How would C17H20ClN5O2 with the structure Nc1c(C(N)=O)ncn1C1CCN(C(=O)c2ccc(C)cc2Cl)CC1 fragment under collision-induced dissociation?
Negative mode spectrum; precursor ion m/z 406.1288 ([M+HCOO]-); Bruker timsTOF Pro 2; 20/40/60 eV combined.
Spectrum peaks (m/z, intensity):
(69.009,4) (125.047,100)[C4H5N4O-] (168.022,5)[C8H7ClNO-] (191.093,16)[C9H11N4O-] (284.106,6) (360.123,67)[C17H19ClN5O2-]
Ion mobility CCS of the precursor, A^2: 200.6
